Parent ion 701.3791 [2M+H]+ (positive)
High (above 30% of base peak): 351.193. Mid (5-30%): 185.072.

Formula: C19H22N6O
Fragments: 351.193 C19H23N6O+; 185.072 C11H9N2O+
Smiles: Cc1ccccc1-n1cc(C(=O)N2CCn3c(nnc3C(C)C)C2)cn1
Name: 1-(2-methylphenyl)-4-[3-(propan-2-yl)-5H,6H,7H,8H-[1,2,4]triazolo[4,3-a]pyrazine-7-carbonyl]-1H-pyrazole
Instrument: Bruker timsTOF Pro 2
Collision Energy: 20/40/60 eV combined
Ccs: 266.8
